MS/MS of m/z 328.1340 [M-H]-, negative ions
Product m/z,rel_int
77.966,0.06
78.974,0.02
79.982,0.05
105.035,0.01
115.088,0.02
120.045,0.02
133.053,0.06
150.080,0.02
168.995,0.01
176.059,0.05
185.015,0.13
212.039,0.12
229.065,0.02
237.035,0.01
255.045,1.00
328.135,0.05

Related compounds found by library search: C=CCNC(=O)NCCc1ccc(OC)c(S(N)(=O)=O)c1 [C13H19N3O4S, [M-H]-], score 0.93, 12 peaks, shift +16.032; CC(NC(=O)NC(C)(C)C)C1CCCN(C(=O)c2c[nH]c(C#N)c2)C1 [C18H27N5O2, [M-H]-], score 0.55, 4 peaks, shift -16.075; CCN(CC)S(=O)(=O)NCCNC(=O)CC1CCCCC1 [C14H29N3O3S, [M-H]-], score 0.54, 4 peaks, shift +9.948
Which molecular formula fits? C14H23N3O4S
Which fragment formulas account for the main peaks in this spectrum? 255.045 C10H11N2O4S-, 212.039 C9H10NO3S-, 185.015 C7H7NO3S-, 79.982 H2NO2S-, 77.966 NO2S-
Candidate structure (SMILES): O=S(N)(=O)c1cc(CCNC(=O)NC(C)(C)C)ccc1OC
Instrument: Bruker timsTOF Pro 2
Which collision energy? stepped 20/40/60 eV
CCS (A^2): 172.1
